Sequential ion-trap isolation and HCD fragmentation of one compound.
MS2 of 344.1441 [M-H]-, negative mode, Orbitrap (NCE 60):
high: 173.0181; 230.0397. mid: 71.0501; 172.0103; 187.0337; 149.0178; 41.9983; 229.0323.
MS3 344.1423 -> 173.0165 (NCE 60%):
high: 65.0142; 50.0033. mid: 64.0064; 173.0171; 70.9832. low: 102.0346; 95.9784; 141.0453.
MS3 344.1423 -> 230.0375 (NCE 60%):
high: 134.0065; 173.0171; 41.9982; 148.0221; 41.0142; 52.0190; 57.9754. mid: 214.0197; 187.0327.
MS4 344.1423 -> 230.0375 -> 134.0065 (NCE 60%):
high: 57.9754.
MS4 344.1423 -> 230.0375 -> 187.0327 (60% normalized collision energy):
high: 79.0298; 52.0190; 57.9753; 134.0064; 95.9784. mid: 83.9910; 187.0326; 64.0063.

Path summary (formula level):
C18H22N3O2S- -(C9H17NO2)-> C9H5N2S-
Question: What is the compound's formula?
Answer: C18H23N3O2S
Question: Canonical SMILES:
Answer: CCCCOCCCN1CC(=O)C(c2nc3ccccc3s2)=C1N
Question: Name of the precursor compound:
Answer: (Chimeric precursor selection)
